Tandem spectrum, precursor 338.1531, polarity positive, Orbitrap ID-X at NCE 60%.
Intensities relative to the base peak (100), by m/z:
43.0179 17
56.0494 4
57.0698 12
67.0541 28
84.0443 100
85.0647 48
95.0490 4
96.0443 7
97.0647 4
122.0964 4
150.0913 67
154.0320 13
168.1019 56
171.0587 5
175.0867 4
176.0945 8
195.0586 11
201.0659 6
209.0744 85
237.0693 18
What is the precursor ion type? [M+H]+
Which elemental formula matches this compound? C16H23N3O3S
In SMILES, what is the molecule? CC(C)c1cc(=O)n2c(n1)SCC2CC(=O)NCC1CCCO1
